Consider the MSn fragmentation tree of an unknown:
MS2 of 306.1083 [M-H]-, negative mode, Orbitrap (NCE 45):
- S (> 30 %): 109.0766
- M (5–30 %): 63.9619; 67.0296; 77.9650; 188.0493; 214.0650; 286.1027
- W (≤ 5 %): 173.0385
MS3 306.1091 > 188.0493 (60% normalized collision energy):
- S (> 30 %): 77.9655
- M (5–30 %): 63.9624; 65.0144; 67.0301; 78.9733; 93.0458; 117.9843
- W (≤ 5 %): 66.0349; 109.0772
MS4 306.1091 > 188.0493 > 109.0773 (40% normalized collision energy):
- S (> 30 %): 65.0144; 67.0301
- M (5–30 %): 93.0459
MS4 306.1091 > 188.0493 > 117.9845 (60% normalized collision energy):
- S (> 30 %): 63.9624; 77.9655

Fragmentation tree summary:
C12H18F2N3O2S- -(C6H8F2)-> C6H10N3O2S- -(HNO2S)-> C6H9N2-
formula	C12H19F2N3O2S
smiles	N(C1CCC(F)(F)CC1)S(=O)(=O)c1cnn(C(C)C)c1
name	N-(4,4-difluorocyclohexyl)-1-(propan-2-yl)-1H-pyrazole-4-sulfonamide
